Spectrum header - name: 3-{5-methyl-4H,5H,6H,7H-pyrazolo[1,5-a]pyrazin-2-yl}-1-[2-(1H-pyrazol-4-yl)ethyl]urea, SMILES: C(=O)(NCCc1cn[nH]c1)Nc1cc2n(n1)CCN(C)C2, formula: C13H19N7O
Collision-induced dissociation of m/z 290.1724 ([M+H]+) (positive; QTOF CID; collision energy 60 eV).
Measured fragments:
Mid: 68.050 [C4H6N+],69.045 [C3H5N2+],81.045 [C4H5N2+],96.056 [C4H6N3+],110.072 [C5H8N3+],136.051 [C6H6N3O+]
High: 95.061 [C5H7N2+],122.035 [C5H4N3O+]
